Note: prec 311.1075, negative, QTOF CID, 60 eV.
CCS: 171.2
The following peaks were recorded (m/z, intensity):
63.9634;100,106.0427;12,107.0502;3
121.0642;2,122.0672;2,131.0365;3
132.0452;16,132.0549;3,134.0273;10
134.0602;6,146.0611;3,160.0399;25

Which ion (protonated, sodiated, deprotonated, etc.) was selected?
[M-H]-
Neutral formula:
C14H20N2O4S
Assigned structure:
c1c(C)cc(CNC(=O)N2CCS(=O)(=O)CC2)cc1OC
